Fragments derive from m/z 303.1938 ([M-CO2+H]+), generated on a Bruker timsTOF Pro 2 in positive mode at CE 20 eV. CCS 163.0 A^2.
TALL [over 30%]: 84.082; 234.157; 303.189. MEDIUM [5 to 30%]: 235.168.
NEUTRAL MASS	346.1753
PRECURSOR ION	C15H23N6O+
FRAGMENTS	84.082 C5H10N+
DIAGNOSTIC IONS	84.082 = tetrahydropyridinium (piperidine type)
FORMULA	C16H22N6O3
RDBE	9
GROUPS	carboxylic acid; amide; piperidine; pyrazole
SMILES	Cc1nn(C)cc1CCC(=O)N1CCCC(n2cc(C(=O)O)nn2)C1
NAME	1-{1-[3-(1,3-dimethyl-1H-pyrazol-4-yl)propanoyl]piperidin-3-yl}-1H-1,2,3-triazole-4-carboxylic acid
